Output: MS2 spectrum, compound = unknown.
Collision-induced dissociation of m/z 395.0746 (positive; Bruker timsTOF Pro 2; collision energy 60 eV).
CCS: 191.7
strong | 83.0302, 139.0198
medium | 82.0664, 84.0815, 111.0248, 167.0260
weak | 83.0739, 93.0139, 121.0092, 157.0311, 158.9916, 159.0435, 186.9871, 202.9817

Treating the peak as [M+H]+ leaves a neutral of 395.0746 - 1.0073 = 394.0673 Da.
Candidates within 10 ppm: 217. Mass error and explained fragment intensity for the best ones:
C14H11FN6O7 0.0 ppm, 100%
C15H10ClF3N8 +1.1 ppm, 100%
C14H19FN2O6S2 +1.2 ppm, 100%
Fragment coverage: C14H19FN2O6S2 equals C14H11FN6O7. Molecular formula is C14H19FN2O6S2 (+1.2 ppm, RDBE 6).
Annotated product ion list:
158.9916 C6H4FO2S+, loss of C8H16N2O4S
139.0198 C7H4FO2+, loss of C7H16N2O4S2
111.0248 C6H4FO+, loss of C8H16N2O5S2
84.0815 C5H10N+, loss of C9H10FNO6S2; tetrahydropyridinium (piperidine type)
83.0739 C5H9N+, loss of C9H11FNO6S2
82.0664 C5H8N+, loss of C9H12FNO6S2
Fragments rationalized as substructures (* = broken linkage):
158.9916 *c1cc(F)cc(S(*)(=O)=O)c1
139.0198 *c1cc(F)cc(C(=O)O)c1
84.0815 *C1CCCN(*)C1
83.0739 *C1CCCN(*)C1
With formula C14H19FN2O6S2, the structure that explains the spectrum is CN(C)S(=O)(=O)C1CCCN(S(=O)(=O)c2cc(F)cc(C(=O)O)c2)C1.
